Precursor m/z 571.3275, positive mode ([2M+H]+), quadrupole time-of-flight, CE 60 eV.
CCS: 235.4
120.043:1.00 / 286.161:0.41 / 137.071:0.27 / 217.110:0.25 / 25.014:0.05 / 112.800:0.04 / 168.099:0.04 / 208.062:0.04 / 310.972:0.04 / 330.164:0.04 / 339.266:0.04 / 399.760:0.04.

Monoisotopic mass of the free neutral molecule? 285.1590. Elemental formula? C15H19N5O. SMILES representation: c1(C2CCCCN2C(=O)c2ccc(C)nc2)n[nH]c(C)n1.
